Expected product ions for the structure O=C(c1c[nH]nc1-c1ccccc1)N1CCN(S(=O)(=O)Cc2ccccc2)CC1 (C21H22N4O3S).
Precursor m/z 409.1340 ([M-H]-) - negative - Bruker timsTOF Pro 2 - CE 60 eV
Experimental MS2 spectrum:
253.109 82
226.098 28
198.068 49
170.063 17
170.049 12
143.062 22
142.054 25
114.048 100
Collision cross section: 206.3
